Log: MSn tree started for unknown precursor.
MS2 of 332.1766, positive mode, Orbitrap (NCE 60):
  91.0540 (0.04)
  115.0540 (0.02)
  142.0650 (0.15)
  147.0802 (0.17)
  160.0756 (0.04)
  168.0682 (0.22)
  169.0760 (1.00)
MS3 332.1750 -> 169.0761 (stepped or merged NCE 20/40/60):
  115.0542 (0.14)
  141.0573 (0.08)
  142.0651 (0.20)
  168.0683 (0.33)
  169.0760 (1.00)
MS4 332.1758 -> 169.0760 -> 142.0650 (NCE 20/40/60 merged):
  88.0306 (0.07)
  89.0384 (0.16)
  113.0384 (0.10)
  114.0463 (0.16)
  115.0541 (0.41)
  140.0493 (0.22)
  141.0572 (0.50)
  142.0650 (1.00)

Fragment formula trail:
C21H22N3O+ -(C10H13NO)-> C11H9N2+ -(CHN)-> C10H8N+
{"adduct": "[M+H]+", "formula": "C21H21N3O", "name": "N-([2,4'-bipyridin]-3-ylmethyl)-4-propylbenzamide", "smiles": "CCCc1ccc(C(=O)NCc2cccnc2-c2ccncc2)cc1"}
